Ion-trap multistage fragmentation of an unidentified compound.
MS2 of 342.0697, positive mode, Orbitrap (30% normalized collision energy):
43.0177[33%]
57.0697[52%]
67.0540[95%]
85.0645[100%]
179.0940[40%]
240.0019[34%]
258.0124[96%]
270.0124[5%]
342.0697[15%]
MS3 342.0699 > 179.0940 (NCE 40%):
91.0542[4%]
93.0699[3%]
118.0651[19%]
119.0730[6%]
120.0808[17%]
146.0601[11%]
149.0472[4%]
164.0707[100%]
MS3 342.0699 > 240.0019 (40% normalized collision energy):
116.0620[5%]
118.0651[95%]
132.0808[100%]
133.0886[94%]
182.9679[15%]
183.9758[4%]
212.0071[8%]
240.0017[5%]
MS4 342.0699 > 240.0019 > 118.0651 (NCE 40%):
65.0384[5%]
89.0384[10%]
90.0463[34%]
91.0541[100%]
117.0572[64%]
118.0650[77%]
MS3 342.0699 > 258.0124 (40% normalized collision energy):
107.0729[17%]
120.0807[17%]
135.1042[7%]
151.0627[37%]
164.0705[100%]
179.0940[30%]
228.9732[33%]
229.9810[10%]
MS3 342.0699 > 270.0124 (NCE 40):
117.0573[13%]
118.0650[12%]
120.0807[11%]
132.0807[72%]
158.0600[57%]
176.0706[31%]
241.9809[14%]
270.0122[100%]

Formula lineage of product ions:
C15H21BrNO3+ -(C5H8BrO)-> C10H13NO2+
C15H21BrNO3+ -(C5H10O2)-> C10H11BrNO+
C15H21BrNO3+ -(C5H8O)-> C10H13BrNO2+
C15H21BrNO3+ -(C4H8O)-> C11H13BrNO2+
{"adduct": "[M+H]+", "formula": "C15H20BrNO3", "smiles": "CCN(c1cc(Br)cc(C(=O)O)c1C)C1CCOCC1"}
